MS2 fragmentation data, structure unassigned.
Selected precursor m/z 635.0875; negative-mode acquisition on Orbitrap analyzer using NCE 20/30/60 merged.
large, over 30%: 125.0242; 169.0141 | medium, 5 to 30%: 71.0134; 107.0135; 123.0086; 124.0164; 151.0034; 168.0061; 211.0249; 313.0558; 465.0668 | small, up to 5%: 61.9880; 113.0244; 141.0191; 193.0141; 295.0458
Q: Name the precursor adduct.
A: [M-H]-
Q: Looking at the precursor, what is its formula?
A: C27H23O18-
Q: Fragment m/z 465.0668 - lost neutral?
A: C7H6O5
Q: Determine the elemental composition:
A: C27H24O18
Q: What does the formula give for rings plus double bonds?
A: 16
Q: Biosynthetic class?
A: Shikimates and Phenylpropanoids > Phenolic acids (C6-C1)
Q: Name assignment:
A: 1,2,6-Trigalloylglucose
Q: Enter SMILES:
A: O=C(OCC1OC(OC(=O)c2cc(O)c(O)c(O)c2)C(OC(=O)c2cc(O)c(O)c(O)c2)C(O)C1O)c1cc(O)c(O)c(O)c1
